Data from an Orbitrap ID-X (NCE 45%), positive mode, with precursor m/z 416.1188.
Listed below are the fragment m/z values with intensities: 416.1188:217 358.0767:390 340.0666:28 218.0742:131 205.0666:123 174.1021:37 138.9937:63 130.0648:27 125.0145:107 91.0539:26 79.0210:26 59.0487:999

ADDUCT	[M+H]+
FORMULA	C21H22ClN3O2S
SMILES	COCCn1c(CCc2ccccc2)nnc1SCC(=O)c1ccc(Cl)cc1
